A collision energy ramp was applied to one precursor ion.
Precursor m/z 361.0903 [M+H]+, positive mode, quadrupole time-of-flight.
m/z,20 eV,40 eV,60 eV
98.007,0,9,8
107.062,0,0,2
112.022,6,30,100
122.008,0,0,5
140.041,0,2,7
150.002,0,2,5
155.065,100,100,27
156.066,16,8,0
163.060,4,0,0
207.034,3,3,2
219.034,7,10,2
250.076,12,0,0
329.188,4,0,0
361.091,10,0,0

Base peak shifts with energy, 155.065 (C7H11N2S+) first, then 112.022 (C5H6NS+) at the top of the ramp.
Question: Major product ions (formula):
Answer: 250.076 C10H12N5OS+; 155.065 C7H11N2S+; 112.022 C5H6NS+
Question: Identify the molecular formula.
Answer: C15H16N6OS2
Question: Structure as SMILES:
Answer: CN(CCc1nccs1)Cc1nnc2n(C)c(=O)c3sccc3n12
